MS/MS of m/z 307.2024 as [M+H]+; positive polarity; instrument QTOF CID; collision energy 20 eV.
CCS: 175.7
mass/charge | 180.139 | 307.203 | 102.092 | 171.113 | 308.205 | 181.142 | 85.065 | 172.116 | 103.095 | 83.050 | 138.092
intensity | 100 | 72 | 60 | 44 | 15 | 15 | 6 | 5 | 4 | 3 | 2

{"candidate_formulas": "C17H26N2O3 (+2.6 ppm), C12H27ClN6O (+5.3 ppm), C17H26F4 (-6.3 ppm), C12H24F2N6O (-9.3 ppm); 14 CHNOPSFCl formulas within 10 ppm", "formula": "C17H26N2O3", "groups": "urea, benzene ring", "smiles": "CC(C)c1ccccc1OCCNC(=O)NCC1CCOC1"}
